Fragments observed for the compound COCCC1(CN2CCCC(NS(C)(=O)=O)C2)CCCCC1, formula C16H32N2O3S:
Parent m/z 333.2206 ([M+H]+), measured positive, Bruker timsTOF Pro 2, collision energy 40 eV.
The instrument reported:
67.0547   15% "C5H7+"; 77.0387   2% "C6H5+"
79.0543   13% "C6H7+"; 81.0700   100% "C6H9+"
84.0810   30% "C5H10N+"; 95.0858   11% "C7H11+"
111.0912   3% "C6H11N2+"; 123.1172   23% "C9H15+"
152.1435   9% "C10H18N+"; 179.0848   15% "C6H15N2O2S+"
191.0857   40%; 193.0828   3%
301.1951   82% "C15H29N2O2S+"; 303.1933   7%
333.2206   8% "C16H33N2O3S+"
CCS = 176.9
